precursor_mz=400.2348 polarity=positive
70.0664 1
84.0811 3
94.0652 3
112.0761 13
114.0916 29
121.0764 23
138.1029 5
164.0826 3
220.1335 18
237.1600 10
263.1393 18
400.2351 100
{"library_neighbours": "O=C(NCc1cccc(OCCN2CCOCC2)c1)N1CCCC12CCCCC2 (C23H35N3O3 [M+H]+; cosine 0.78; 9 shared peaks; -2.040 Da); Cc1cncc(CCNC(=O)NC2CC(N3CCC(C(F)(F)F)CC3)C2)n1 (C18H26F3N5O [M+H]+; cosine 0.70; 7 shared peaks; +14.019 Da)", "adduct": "[M+H]+", "neutral_mass": "399.2270", "formula": "C21H29N5O3", "fragments": "263.1393 C14H19N2O3+; 220.1335 C13H18NO2+; 121.0764 C7H9N2+; 114.0916 C6H12NO+; 112.0761 C6H10NO+", "name": "1-({3-[2-(morpholin-4-yl)ethoxy]phenyl}methyl)-3-(4,5,6,7-tetrahydro-1H-indazol-5-yl)urea", "smiles": "O=C(NCc1cccc(OCCN2CCOCC2)c1)NC1CCc2[nH]ncc2C1", "instrument": "Bruker timsTOF Pro 2", "collision_energy": "stepped 20/40/60 eV", "ccs": "190.3"}
